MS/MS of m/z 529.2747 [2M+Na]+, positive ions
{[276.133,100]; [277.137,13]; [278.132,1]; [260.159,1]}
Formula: C12H19N3O3
Fragments: 276.133 C12H19N3NaO3+
Rdbe: 5
Instrument: Bruker timsTOF Pro 2
Collision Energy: 20 eV
Ccs: 225.8
